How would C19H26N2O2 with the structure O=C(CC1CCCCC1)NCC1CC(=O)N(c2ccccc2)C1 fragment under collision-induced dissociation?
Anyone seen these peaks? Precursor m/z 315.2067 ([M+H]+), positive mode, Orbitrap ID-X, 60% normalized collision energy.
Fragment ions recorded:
191.118  20
174.091  49
146.096  5
144.080  8
120.044  5
106.065  11
98.060  69
97.101  33
94.065  5
69.070  8
55.054  100
55.018  6
